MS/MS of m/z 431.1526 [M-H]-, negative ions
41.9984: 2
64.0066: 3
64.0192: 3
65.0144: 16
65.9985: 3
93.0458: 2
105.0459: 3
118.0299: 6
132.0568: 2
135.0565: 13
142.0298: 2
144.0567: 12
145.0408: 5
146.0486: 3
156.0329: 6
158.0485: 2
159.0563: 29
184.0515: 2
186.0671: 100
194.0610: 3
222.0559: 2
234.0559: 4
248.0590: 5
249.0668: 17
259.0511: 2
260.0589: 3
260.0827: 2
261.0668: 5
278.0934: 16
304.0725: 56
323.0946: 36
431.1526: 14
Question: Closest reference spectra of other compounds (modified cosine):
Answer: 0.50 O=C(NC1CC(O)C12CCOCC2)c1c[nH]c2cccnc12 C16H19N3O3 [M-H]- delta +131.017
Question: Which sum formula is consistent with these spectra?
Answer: C24H21FN4O3
Question: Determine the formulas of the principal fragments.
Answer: 323.0946 C17H12FN4O2-; 304.0725 C17H10N3O3-; 249.0668 C15H9N2O2-; 186.0671 C10H8N3O-; 159.0563 C9H7N2O-
Question: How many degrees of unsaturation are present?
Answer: 16
Question: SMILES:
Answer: COc1ccc(C2C3=C(CCCC3=O)Nc3c(C(=O)Nc4ccc(F)cc4)cnn32)cc1
Question: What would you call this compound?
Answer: N-(4-FLUOROPHENYL)-9-(4-METHOXYPHENYL)-8-OXO-4H,5H,6H,7H,8H,9H-PYRAZOLO[3,2-B]QUINAZOLINE-3-CARBOXAMIDE
Question: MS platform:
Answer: Orbitrap ID-X, MSn scans merged into one pseudo-MS2
Question: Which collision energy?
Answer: stepped or merged NCE 20/40/60
